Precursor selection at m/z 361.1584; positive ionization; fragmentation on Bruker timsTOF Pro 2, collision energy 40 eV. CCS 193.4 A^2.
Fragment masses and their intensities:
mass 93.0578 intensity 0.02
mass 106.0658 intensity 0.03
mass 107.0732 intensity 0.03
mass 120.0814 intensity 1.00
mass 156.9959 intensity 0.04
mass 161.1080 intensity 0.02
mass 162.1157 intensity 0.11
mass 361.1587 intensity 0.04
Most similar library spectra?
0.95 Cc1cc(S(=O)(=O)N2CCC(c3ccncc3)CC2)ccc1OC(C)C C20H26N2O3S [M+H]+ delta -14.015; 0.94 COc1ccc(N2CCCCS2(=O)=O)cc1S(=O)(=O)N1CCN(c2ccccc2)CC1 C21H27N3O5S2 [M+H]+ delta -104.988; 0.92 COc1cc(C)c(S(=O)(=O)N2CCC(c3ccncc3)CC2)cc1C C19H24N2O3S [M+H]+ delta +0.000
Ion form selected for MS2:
[M+H]+
Candidate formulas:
C19H24N2O3S (+1.0 ppm), C11H20N8O6 (+1.5 ppm), C14H31Cl2N2O2P (+3.1 ppm), C19H21FN2O4 (+7.2 ppm), C14H22F2N6OS (-9.1 ppm); 85 CHNOPSFCl formulas within 10 ppm
What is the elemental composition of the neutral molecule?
C19H24N2O3S
Major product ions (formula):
162.1157 C10H14N2+; 156.9959 C6H5O3S+; 120.0814 C8H10N+; 107.0732 C7H9N+
Equivalents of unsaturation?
9
What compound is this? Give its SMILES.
CC(C)Oc1ccc(S(=O)(=O)N2CCC(c3ccncc3)CC2)cc1
Which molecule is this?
4-{1-[4-(propan-2-yloxy)benzenesulfonyl]piperidin-4-yl}pyridine
